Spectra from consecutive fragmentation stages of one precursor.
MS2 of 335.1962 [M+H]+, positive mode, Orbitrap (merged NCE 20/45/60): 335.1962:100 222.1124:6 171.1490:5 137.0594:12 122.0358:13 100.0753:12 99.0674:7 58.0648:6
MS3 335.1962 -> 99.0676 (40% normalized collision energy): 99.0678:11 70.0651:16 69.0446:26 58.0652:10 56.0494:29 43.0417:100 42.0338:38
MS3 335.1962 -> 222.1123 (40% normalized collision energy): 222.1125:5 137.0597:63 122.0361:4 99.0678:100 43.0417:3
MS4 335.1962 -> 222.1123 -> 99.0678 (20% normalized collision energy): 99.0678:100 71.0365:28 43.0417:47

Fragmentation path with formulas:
C18H27N2O4+ -(C13H18NO3)-> C5H9NO+
C18H27N2O4+ -(C6H11NO)-> C12H16NO3+ -(C7H7O2)-> C5H9NO+
Based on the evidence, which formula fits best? C18H26N2O4. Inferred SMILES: c1(OC)ccccc1OCC(=O)N1CCCN(C2CCOC2)CC1.
